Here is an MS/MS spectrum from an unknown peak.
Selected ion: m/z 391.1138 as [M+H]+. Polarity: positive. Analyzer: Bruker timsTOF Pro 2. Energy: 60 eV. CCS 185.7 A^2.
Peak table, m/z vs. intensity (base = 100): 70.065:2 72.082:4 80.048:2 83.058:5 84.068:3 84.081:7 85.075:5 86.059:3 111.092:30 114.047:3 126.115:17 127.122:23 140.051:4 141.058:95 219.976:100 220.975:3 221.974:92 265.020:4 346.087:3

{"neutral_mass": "390.1055", "precursor_ion": "C18H24BrN4O+", "fragments": "219.976 C10H7BrN+; 141.058 C10H7N+; 127.122 C7H15N2+; 126.115 C7H14N2+; 111.092 C6H11N2+; 85.075 C4H9N2+; 84.081 C5H10N+; 72.082 C4H10N+", "formula": "C18H23BrN4O", "rdbe": "9", "smiles": "CC(C)(C(N)=O)N1CCN(Cc2cc(Br)cc3cccnc23)CC1"}
